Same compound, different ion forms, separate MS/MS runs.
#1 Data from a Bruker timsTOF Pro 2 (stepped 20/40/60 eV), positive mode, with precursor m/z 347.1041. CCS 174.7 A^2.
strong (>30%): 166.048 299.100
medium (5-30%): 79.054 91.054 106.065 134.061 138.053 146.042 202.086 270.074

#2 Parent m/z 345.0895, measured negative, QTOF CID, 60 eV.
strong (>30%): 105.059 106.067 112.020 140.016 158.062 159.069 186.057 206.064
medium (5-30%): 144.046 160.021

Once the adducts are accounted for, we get 346.0968 from 347.1041 as [M+H]+, 346.0968 from 345.0895 as [M-H]-.
Q: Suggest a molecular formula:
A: C15H17F3N2O2S
Q: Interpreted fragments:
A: from the [M-H]- precursor, 159.069 C10H9NO-, 158.062 C10H8NO-, 112.020 C5H3FNO-, 106.067 C7H8N-, 105.059 C7H7N-
Q: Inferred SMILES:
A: CSCc1cccc(NC(=O)C2CC(=O)N(CC(F)(F)F)C2)c1
